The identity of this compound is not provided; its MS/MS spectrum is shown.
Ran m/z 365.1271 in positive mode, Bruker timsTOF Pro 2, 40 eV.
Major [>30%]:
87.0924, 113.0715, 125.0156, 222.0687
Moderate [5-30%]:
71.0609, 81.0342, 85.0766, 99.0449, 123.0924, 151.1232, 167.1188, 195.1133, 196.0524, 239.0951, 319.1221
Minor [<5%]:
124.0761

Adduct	[M+H]+
Neutral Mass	364.1190
Precursor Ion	C18H22ClN2O4+
Fragments	125.0156 C7H6Cl+, 113.0715 C5H9N2O+, 87.0924 C4H11N2+
Diagnostic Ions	125.0156 = chlorobenzyl
Formula	C18H21ClN2O4
Rdbe	9
Groups	carboxylic acid, amide, benzene ring, piperazine, aryl chloride
Smiles	O=C(Cc1cccc(Cl)c1)N1CCN(C(=O)C2(C(=O)O)CCC2)CC1
